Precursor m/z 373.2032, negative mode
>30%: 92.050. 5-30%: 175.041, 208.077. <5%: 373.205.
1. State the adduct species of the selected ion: [M-H]-
2. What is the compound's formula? C23H26N4O
3. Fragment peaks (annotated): 208.077 C14H10NO-, 92.050 C6H6N-
4. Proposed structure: Cn1cc(C2CCN(C(C(=O)Nc3ccccc3)c3ccccc3)CC2)cn1
5. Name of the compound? 2-[4-(1-methyl-1H-pyrazol-4-yl)piperidin-1-yl]-N,2-diphenylacetamide
6. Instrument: Bruker timsTOF Pro 2
7. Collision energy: 40 eV
8. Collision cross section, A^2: 196.8
